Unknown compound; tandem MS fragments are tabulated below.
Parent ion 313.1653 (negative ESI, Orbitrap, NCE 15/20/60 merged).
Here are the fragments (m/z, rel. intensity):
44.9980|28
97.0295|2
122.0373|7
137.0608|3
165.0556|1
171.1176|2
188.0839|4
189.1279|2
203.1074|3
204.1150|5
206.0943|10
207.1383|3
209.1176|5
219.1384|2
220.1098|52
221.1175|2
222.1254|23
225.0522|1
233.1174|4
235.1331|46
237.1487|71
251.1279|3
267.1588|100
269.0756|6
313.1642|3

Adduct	[M+HCOO]-
Neutral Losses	CH2O2 (formic acid from the adduct) to 267.1588
Formula	C15H24O4
Class	Organic oxygen compounds > Organooxygen compounds > Carbonyl compounds
Np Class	Terpenoids; Sesquiterpenoids; Drimane sesquiterpenoids
Groups	ketone; alcohol
Smiles	C1=C(C)C(O)(CO)C2(C)CC(O)CC(C)(C)C2C1=O
Name	Ustusol b
